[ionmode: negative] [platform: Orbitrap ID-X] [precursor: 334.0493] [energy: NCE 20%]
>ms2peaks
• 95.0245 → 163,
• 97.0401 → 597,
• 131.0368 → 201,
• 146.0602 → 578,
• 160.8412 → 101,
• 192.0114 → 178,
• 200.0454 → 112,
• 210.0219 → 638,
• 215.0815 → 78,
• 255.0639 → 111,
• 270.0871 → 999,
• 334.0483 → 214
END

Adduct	[M-H]-
Formula	C14H13N3O5S
Fragments	270.0871 C14H12N3O3-; 210.0219 C9H8NO3S-; 146.0602 C9H8NO-; 131.0368 C8H5NO-; 97.0401 C4H5N2O-
Neutral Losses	O2S (sulfur dioxide) to 270.0871
Groups	amide, sulfonamide, benzene ring
Name	isoxicam
Smiles	Cc1cc(NC(=O)C2=C(O)c3ccccc3S(=O)(=O)N2C)no1
